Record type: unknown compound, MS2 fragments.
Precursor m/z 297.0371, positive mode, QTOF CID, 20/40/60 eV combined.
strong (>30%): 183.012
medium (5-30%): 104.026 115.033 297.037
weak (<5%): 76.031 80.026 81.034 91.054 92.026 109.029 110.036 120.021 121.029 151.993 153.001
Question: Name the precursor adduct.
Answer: [M+H]+
Question: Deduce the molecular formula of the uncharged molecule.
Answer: C12H12N2O3S2
Question: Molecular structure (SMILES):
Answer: Cn1ccsc1=NC(=O)c1ccccc1S(C)(=O)=O
